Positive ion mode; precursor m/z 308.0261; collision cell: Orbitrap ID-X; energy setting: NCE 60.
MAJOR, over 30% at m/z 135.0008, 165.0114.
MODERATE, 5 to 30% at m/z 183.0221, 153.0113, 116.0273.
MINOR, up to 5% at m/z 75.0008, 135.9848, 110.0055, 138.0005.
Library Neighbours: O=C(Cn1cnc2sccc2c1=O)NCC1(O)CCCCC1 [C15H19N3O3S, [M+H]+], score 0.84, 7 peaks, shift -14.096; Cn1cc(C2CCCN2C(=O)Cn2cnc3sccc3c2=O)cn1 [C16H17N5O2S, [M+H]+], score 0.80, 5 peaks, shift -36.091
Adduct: [M+H]+
Formula: C11H9N5O2S2
Fragments: 165.0114 C7H5N2OS+, 153.0113 C6H5N2OS+, 135.9848 C6H2NOS+, 135.0008 C6H3N2S+, 116.0273 C3H6N3S+
Smiles: Cc1nnc(NC(=O)Cn2cnc3sccc3c2=O)s1
